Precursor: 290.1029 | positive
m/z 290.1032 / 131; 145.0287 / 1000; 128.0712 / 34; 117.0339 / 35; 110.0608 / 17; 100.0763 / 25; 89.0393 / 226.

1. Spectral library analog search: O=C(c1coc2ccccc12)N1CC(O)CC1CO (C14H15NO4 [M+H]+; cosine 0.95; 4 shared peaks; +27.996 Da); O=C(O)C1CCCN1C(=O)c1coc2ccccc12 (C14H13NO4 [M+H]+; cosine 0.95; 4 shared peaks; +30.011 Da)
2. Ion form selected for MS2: [M+H]+
3. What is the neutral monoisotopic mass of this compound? 289.0950
4. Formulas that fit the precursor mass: C8H12F5N5O (-2.0 ppm), C15H15NO5 (+2.1 ppm), C8H13ClFN9 (-3.5 ppm), C9H16N5O4P (+5.6 ppm); 34 CHNOPSFCl formulas within 10 ppm
5. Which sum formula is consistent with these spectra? C15H15NO5
6. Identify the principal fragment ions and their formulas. 145.0287 C9H5O2+; 117.0339 C8H5O+; 89.0393 C7H5+
7. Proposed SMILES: O=C(c1coc2ccccc12)N1CCC(O)(C(=O)O)CC1
8. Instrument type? Bruker timsTOF Pro 2
9. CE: stepped 20/40/60 eV
10. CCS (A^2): 165.9
